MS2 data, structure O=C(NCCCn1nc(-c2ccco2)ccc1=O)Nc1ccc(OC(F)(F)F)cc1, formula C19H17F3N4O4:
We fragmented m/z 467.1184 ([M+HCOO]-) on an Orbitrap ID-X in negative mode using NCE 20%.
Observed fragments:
major (> 30 %) | 176.0319
moderate (5–30 %) | 421.1124 [C19H16F3N4O4-] 161.0348 44.9977
